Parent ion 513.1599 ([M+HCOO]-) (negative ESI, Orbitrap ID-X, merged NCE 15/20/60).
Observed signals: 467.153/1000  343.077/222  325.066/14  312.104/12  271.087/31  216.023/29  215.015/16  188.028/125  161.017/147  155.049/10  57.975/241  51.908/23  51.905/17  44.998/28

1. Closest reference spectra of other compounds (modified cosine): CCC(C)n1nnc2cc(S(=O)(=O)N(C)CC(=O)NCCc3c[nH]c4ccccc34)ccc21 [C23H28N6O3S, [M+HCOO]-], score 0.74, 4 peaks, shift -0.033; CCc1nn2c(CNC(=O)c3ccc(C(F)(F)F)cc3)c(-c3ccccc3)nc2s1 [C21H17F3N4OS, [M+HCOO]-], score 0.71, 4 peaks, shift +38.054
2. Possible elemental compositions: C27H24N4O2S (-0.6 ppm), C18H29F5O6S (+2.6 ppm), C16H32ClF2N2O7P (+2.8 ppm), C19H22F6N4O3 (+4.5 ppm), C18H31F2N4O2PS2 (+4.9 ppm); 159 CHNOPSFCl formulas within 5 ppm
3. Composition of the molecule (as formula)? C27H24N4O2S
4. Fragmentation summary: 467.153 C27H23N4O2S-; 188.028 C9H6N3S-; 161.017 C8H5N2S-
5. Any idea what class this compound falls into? Benzenoids > Naphthalenes > Naphthalenecarboxylic acids and derivatives
6. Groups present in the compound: amide, alcohol, tertiary amine, benzene ring, pyrrolidine, imidazole, thiazole
7. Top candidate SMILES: O=C(Nc1ccccc1-c1cn2c(CN3CCC(O)C3)csc2n1)c1ccc2ccccc2c1
